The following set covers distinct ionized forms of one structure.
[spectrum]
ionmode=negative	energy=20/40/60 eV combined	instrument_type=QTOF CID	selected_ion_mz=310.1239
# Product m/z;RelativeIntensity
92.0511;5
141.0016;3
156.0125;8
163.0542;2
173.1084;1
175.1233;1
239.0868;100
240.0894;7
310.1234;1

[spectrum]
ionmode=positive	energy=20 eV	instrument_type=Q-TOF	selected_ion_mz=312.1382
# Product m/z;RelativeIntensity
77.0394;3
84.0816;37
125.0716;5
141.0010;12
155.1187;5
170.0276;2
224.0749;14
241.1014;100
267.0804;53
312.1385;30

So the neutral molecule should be 311.1312 from 310.1239 as [M-H]-; 311.1309 from 312.1382 as [M+H]+.
Q: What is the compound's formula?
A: C14H21N3O3S
Q: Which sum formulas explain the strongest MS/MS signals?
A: from the [M+H]+ precursor, 267.0804 C12H15N2O3S+, 241.1014 C11H17N2O2S+, 224.0749 C11H14NO2S+, 141.0010 C6H5O2S+, 84.0816 C5H10N+
Q: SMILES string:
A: CCNC(=O)N1CCCC(NS(=O)(=O)c2ccccc2)C1
